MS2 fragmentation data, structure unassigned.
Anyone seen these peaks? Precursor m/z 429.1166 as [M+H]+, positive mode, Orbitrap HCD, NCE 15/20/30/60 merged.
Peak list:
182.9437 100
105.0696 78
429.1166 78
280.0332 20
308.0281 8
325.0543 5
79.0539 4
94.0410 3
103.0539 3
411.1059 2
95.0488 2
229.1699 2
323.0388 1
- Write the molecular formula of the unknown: C22H25BrN2O2
- Elucidated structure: C1CCN(C(=O)c2ccccc2Br)CC1(C)C(=O)NCc1ccccc1C
